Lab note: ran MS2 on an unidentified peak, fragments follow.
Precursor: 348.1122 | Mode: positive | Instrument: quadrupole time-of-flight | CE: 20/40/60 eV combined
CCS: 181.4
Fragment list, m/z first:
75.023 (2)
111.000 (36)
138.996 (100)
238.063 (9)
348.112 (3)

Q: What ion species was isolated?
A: [M+H]+
Q: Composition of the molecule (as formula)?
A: C17H18ClN3O3
Q: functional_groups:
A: amide; benzene ring; morpholine; aryl chloride
Q: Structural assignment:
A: CC1OCCN(C(=O)c2ccc(Cl)cc2)C1c1nc(C2CC2)no1
